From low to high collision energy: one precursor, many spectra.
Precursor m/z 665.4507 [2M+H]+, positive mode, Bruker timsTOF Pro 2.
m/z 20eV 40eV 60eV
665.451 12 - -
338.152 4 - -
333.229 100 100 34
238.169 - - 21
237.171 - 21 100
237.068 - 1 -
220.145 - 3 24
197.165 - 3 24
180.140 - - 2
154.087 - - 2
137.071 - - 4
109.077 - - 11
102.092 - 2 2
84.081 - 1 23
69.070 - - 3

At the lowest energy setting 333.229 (C18H29N4O2+) is the base peak; at the highest, 237.171 (C12H21N4O+) is.
Identify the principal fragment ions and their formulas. 333.229 C18H29N4O2+; 237.171 C12H21N4O+; 220.145 C12H18N3O+; 197.165 C11H21N2O+; 109.077 C6H9N2+; 84.081 C5H10N+
Which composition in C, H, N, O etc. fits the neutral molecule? C18H28N4O2
Give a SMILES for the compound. Cc1n[nH]c(C)c1CC(=O)N1CCCC(NC(=O)C2CCCC2)C1
